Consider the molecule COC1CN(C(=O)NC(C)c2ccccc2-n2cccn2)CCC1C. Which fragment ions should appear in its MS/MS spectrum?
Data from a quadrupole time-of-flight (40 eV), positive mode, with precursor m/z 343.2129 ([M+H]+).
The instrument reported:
ABUNDANT, 30-100%: 171.0924 [C11H11N2+]. LESS ABUNDANT, 5-30%: 98.0970 [C6H12N+] / 130.1235 [C7H16NO+] / 144.0818 / 156.0688 [C10H8N2+]. LOW ABUNDANCE, 0-5%: 93.0458 [C5H5N2+] / 103.0553 [C8H7+].
